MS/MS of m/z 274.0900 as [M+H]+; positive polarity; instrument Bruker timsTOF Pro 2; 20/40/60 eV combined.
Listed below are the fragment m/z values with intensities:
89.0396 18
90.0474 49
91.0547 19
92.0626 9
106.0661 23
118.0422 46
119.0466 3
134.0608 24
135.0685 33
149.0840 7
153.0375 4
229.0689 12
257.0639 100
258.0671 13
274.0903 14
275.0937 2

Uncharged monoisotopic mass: 273.0823. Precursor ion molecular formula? C15H16NO2S+. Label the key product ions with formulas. 257.0639 C15H13O2S+, 135.0685 C8H9NO+, 134.0608 C8H8NO+, 118.0422 C8H6O+, 90.0474 C7H6+. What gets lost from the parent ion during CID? H3N (ammonia) to 257.0639. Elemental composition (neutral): C15H15NO2S. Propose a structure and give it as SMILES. COc1cccc(SCc2ccc(C(N)=O)cc2)c1.
